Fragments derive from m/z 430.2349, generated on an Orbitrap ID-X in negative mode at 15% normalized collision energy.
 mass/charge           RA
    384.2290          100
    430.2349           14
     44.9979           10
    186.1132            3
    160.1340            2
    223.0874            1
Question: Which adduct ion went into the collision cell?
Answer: [M+HCOO]-
Question: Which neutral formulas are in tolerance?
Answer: C22H31N3O3 (+0.4 ppm), C17H34F3N3OS (-2.0 ppm), C19H32FN3O4 (-2.6 ppm), C17H32ClN7O (+2.6 ppm), C19H38ClF2NS (-3.8 ppm); 22 CHNOPSFCl formulas within 5 ppm
Question: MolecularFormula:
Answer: C22H31N3O3
Question: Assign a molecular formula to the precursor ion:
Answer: C23H32N3O5-
Question: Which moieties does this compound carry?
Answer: alcohol; urea; benzene ring; pyridine
Question: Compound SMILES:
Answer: CC(NC(=O)NC(CO)CC(O)C(C)(C)C)c1ccc(-c2ccncc2)cc1
Question: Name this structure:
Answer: 3-(1,4-dihydroxy-5,5-dimethylhexan-2-yl)-1-{1-[4-(pyridin-4-yl)phenyl]ethyl}urea
